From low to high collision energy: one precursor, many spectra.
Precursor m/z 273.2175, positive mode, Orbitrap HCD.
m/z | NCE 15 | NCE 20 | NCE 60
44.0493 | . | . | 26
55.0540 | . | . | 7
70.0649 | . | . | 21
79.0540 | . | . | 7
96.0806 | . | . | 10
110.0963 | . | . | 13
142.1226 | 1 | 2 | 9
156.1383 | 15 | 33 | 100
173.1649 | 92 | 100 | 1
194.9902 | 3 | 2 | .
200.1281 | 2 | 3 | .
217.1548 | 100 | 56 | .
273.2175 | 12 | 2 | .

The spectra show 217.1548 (C10H21N2O3+) as the strongest signal at low energy, with 156.1383 (C9H18NO+) taking its place at high energy.
Adduct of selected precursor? [M+H]+
Which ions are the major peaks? 217.1548 C10H21N2O3+; 173.1649 C9H21N2O+; 156.1383 C9H18NO+; 110.0963 C7H12N+; 96.0806 C6H10N+; 70.0649 C4H8N+; 44.0493 C2H6N+
What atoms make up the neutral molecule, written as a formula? C14H28N2O3
Which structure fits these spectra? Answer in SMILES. CN(C(=O)OC(C)(C)C)C(CN)CC1CCCOC1
